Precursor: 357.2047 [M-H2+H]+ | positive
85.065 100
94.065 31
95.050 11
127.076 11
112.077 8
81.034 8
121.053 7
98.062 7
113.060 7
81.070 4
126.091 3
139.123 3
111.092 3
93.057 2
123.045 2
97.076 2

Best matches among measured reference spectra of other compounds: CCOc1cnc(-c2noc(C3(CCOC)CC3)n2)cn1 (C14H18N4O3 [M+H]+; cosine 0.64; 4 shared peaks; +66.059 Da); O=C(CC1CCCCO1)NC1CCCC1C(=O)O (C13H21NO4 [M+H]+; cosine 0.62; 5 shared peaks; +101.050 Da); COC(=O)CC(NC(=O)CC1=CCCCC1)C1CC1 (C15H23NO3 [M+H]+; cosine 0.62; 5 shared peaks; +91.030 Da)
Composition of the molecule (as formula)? C18H26N6O2
What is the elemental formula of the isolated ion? C18H25N6O2+
Key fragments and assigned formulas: 112.077 C6H10NO+, 94.065 C6H8N+, 85.065 C5H9O+
Deduced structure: COC1CC(c2nnc3n2CCC3)N(C(=O)c2cnn(C(C)(C)C)c2)C1
Which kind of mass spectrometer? Bruker timsTOF Pro 2
Energy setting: 60 eV
CCS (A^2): 185.4
